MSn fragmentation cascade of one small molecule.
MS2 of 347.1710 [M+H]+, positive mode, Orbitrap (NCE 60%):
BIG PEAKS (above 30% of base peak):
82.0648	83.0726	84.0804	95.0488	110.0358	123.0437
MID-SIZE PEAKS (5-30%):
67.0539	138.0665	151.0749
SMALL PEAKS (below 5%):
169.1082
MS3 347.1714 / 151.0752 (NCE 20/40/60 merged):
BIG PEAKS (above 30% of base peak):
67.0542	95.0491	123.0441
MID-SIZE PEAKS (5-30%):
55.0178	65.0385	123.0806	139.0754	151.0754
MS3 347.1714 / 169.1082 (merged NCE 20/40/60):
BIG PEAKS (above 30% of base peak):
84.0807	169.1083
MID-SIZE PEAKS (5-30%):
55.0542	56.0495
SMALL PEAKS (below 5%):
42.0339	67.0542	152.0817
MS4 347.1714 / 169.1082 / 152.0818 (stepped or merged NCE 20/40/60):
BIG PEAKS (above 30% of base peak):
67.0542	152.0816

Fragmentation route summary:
C17H23N4O4+, minus C8H12N4O2 gives C9H11O2+
C17H23N4O4+, minus C10H10O3 gives C7H13N4O+, minus H3N gives C7H10N3O+
Molecular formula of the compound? C17H22N4O4. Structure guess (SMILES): CCOc1ccc(OCC(=O)N2CCC(n3cn[nH]c3=O)CC2)cc1.
